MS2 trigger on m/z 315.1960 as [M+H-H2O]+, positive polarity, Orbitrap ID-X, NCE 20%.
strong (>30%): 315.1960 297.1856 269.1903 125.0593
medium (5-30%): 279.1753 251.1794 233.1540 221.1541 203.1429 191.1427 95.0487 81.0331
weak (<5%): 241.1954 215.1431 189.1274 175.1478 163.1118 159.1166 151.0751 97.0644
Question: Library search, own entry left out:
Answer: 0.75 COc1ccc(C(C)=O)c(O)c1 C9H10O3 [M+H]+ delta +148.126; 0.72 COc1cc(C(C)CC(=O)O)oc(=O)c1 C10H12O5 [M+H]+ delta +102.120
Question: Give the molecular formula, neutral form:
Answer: C20H28O4
Question: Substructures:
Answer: carboxylic acid; alcohol; furan
Question: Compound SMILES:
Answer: CC1CC(O)C2(C)C(C(=O)O)=CCCC2C1(C)CCc1ccoc1
Question: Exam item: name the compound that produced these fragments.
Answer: 5-[2-(FURAN-3-YL)ETHYL]-8-HYDROXY-5,6,8A-TRIMETHYL-3,4,4A,6,7,8-HEXAHYDRONAPHTHALENE-1-CARBOXYLIC ACID
